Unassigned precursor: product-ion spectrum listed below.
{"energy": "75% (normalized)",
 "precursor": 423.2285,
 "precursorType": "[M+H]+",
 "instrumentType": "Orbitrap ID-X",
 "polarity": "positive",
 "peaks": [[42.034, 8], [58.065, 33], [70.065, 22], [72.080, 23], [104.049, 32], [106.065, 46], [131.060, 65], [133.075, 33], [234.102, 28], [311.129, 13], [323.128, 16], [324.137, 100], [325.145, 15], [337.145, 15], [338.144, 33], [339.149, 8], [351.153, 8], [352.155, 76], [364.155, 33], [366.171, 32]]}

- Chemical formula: C26H26N6
- Output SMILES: Cc1ccc(-c2nc3ccc(-c4nc5ccc(N6CCN(C)CC6)cc5[nH]4)cc3[nH]2)cc1
